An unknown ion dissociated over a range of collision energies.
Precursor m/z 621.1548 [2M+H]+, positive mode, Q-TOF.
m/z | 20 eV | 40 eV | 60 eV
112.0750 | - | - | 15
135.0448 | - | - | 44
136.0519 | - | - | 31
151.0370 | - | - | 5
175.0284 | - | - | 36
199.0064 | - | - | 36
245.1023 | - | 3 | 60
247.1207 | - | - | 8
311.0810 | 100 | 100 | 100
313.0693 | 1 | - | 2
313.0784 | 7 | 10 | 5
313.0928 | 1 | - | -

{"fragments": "311.0810 C12H15N4O4S+; 175.0284 C4H7N4O2S+", "formula": "C12H14N4O4S", "smiles": "CCc1n[nH]c(NS(=O)(=O)c2ccc3c(c2)OCCO3)n1"}
